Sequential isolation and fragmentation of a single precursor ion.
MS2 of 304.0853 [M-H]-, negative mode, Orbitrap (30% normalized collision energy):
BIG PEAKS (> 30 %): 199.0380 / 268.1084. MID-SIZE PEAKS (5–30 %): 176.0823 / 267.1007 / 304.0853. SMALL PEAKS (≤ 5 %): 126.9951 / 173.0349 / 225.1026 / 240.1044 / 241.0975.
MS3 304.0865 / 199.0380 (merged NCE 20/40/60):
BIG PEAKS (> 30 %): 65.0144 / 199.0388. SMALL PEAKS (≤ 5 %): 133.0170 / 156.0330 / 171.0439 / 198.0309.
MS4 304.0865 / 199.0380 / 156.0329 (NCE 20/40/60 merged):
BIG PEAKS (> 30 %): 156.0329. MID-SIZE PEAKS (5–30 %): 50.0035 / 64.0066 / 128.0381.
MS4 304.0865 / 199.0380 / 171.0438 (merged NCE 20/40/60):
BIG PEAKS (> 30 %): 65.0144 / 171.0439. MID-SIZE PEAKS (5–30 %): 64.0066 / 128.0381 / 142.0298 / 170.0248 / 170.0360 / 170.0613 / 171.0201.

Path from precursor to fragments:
C15H15ClN3O2-, minus C5H10Cl gives C10H5N3O2-, minus CHNO gives C9H4N2O-
C15H15ClN3O2-, minus C5H10Cl gives C10H5N3O2-, minus CO gives C9H5N3O-
Question: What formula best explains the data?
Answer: C15H16ClN3O2
Question: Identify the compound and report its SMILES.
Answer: O=C(Nc1cc(C2CCCC2)[nH]n1)c1cc(O)ccc1Cl
